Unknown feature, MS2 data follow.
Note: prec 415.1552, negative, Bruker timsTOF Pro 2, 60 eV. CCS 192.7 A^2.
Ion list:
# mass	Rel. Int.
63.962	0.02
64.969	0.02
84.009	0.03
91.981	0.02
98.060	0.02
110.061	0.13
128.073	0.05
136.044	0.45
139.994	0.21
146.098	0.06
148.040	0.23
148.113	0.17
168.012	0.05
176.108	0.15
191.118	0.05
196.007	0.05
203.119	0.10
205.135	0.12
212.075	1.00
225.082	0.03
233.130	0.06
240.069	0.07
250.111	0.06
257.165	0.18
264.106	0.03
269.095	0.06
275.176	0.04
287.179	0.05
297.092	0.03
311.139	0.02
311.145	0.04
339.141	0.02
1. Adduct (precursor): [M+HCOO]-
2. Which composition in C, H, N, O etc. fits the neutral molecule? C17H26N2O5S
3. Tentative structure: CC(C)CNS(=O)(=O)c1ccc(C(=O)N2CCC(CO)C(O)C2)cc1
